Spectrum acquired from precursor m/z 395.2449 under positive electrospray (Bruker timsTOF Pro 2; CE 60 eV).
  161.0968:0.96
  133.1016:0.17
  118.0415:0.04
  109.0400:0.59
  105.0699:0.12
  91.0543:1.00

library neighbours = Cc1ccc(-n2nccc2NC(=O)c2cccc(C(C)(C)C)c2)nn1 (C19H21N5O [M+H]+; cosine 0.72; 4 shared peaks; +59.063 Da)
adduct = [M+H]+
formula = C23H30N4O2
fragments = 161.0968 C11H13O+, 133.1016 C10H13+, 118.0415 C6H4N3+, 109.0400 C5H5N2O+, 105.0699 C8H9+, 91.0543 C7H7+
diagnostic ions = 91.0543 = benzyl/tropylium
smiles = CCCCc1ccc(C(=O)N2CCC3(CCN(C(=O)c4cc(C)n[nH]4)C3)C2)cc1
